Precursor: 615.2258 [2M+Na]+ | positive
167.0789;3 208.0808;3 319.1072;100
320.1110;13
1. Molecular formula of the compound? C14H17FN2O4
2. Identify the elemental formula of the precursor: C28H34F2N4NaO8+
3. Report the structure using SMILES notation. COC1CC(C(N)=O)N(C(=O)COc2ccccc2F)C1
4. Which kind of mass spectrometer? Bruker timsTOF Pro 2
5. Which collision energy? 40 eV
6. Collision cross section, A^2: 236.0
